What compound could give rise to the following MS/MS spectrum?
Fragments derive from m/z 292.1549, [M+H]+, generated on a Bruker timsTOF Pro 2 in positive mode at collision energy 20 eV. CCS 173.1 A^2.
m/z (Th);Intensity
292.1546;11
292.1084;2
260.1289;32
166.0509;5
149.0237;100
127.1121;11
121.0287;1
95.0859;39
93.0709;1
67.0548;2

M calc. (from [M+H]+): 292.1549 - 1.0073 = 291.1476 Da
There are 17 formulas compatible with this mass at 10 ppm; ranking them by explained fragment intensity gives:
C16H21NO4 +1.9 ppm, 100%
C9H21N7O2S -0.4 ppm, 99%
C14H23F2NOS +2.7 ppm, 99%
C11H22ClN5O2 +4.9 ppm, 99%
Fragment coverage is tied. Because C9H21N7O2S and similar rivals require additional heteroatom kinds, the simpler C16H21NO4 is chosen (+1.9 ppm; RDBE 7).
Interpreting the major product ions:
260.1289 C15H18NO3+, loss of methanol (CH4O)
166.0509 C8H8NO3+, loss of C8H14O
149.0237 C8H5O3+, loss of C8H17NO
127.1121 C8H15O+, loss of C8H7NO3
95.0859 C7H11+, loss of C9H11NO4
Putative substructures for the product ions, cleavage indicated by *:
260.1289 *C1C(C)C(NC(=O)c2cccc(C(=O)O)c2)C1(C)C
166.0509 *NC(=O)c1cccc(C(=O)O)c1
149.0237 *C(=O)c1cccc(C(=O)O)c1
127.1121 *C1C(C)C(OC)C1(C)C
The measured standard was 3-[(3-methoxy-2,2,4-trimethylcyclobutyl)carbamoyl]benzoic acid (C16H21NO4), SMILES COC1C(C)C(NC(=O)c2cccc(C(=O)O)c2)C1(C)C.
